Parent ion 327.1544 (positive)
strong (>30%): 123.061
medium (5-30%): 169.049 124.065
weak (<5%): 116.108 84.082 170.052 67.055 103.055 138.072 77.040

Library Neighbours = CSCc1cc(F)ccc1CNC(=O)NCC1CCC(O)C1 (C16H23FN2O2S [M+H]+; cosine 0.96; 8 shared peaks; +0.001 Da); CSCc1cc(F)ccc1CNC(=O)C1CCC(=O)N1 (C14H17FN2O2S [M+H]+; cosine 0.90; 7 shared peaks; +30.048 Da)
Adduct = [M+H]+
Formula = C16H23FN2O2S
Fragments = 169.049 C9H10FS+, 123.061 C8H8F+, 116.108 C6H14NO+, 84.082 C5H10N+
Smiles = COC1CCC(NC(=O)NCc2ccc(F)cc2CSC)C1
Instrument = Bruker timsTOF Pro 2
Collision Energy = 40 eV
Ccs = 173.7
